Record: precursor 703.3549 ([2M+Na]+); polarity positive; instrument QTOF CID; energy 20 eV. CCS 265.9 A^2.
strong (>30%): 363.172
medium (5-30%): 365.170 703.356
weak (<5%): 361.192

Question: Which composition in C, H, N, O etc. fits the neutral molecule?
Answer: C17H28N2O3S
